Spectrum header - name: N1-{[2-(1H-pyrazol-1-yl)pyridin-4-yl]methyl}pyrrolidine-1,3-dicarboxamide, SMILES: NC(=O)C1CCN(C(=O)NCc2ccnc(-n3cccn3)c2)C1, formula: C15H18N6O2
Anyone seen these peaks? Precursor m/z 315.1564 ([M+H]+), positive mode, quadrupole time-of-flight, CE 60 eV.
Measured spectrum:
68.0503=0.084
69.0343=0.105
70.0661=0.534
78.0350=0.122
86.0609=0.260
90.0348=0.206
96.0452=0.148
98.0609=1.000
104.0502=0.121
105.0458=0.193
117.0578=0.354
118.0526=0.121
130.0661=0.487
131.0668=0.670
133.0402=0.411
146.0728=0.078
158.0726=0.129
159.0791=0.465
173.0822=0.076
201.0777=0.368
